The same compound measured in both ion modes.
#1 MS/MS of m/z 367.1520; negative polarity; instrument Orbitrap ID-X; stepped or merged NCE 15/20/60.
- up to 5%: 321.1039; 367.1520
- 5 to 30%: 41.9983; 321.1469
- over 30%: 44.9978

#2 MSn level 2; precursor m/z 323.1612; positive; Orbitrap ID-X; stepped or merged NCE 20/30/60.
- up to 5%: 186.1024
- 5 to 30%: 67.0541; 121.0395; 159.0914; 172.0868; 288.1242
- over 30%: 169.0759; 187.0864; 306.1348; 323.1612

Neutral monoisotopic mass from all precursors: 322.1538 from 367.1520 as [M+HCOO]-, 322.1539 from 323.1612 as [M+H]+.
Question: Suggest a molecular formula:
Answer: C17H18N6O
Question: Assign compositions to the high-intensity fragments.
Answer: from the [M+H]+ precursor, 306.1348 C17H16N5O+, 187.0864 C11H11N2O+, 172.0868 C10H10N3+, 169.0759 C11H9N2+, 159.0914 C10H11N2+
Question: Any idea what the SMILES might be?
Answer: n1nc(C2CCN(c3ccncc3C(N)=O)CC2)n2ccccc12
